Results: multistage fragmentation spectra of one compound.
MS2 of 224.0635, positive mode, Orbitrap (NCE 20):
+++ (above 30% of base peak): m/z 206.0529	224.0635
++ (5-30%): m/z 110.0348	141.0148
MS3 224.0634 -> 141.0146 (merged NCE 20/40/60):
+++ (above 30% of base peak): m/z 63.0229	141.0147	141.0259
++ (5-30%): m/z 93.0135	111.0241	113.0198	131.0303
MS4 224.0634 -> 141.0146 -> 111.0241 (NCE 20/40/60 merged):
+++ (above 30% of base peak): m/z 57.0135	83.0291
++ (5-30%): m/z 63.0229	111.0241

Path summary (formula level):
C10H8F2N3O+ -(C3H5N3)-> C7H3F2O+
1. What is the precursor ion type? [M+H]+
2. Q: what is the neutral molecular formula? C10H7F2N3O
3. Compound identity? CRAC intermediate 1
4. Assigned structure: O=C(Nc1ccn[nH]1)c1c(F)cccc1F
